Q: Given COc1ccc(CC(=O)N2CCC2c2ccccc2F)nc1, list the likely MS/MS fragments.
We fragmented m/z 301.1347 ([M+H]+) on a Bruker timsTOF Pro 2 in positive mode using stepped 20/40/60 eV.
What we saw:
- BIG PEAKS: 301.135 [C17H18FN2O2+] 179.082 [C9H11N2O2+] 123.068 [C7H9NO+]
- MID-SIZE PEAKS: 150.055 [C8H8NO2+] 109.045 [C7H6F+] 91.042 [C6H5N+] 80.050 [C5H6N+]
- SMALL PEAKS: 118.029 [C7H4NO+] 90.034 [C6H4N+]
Ion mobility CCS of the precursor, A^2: 169.9
